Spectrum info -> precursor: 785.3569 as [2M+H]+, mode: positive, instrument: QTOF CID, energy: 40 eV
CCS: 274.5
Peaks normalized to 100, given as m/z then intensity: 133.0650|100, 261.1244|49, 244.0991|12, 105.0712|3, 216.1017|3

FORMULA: C23H24N2O4
FRAGMENTS: 261.1244 C14H17N2O3+, 244.0991 C14H14NO3+, 133.0650 C9H9O+, 105.0712 C8H9+
SMILES: C(Oc1ccc(CC(=O)NC2CCOc3ccccc32)cc1)c1c(C)noc1C
